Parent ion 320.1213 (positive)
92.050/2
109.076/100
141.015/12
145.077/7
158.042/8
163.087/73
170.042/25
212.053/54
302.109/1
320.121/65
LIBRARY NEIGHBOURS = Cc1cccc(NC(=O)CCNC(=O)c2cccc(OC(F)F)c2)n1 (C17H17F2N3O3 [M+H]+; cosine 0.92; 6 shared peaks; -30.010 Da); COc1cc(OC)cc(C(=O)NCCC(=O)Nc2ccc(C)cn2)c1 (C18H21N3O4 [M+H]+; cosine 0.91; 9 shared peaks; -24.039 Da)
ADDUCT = [M+H]+
NEUTRAL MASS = 319.1132
FORMULA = C16H15F2N3O2
PRECURSOR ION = C16H16F2N3O2+
FRAGMENTS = 212.053 C10H8F2NO2+, 170.042 C8H6F2NO+, 158.042 C7H6F2NO+, 141.015 C7H3F2O+, 109.076 C6H9N2+
NAME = 3-[(2,6-difluorophenyl)formamido]-N-(5-methylpyridin-2-yl)propanamide
SMILES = Cc1ccc(NC(=O)CCNC(=O)c2c(F)cccc2F)nc1
INSTRUMENT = Bruker timsTOF Pro 2
COLLISION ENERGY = 20 eV
CCS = 170.5
